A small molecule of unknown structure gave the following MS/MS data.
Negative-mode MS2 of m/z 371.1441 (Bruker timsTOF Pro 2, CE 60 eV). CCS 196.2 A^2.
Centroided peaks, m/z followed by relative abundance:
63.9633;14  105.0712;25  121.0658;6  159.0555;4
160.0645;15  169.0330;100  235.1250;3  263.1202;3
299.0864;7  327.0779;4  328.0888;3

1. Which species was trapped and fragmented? [M-H]-
2. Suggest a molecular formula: C20H24N2O3S
3. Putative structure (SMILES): CCCN1C(=O)CCc2cc(NS(=O)(=O)c3ccc(C)c(C)c3)ccc21
